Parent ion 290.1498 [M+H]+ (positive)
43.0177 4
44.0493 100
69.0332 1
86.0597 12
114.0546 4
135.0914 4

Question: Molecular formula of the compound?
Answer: C15H19N3O3
Question: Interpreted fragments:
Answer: 135.0914 C8H11N2+; 114.0546 C5H8NO2+; 86.0597 C4H8NO+; 44.0493 C2H6N+; 43.0177 C2H3O+
Question: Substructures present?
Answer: amide; lactam; benzene ring
Question: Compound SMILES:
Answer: O=C(C)N(C)CC(=O)N1c2ccccc2NC(=O)CC1C
Question: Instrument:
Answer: Orbitrap ID-X
Question: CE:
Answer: NCE 60%
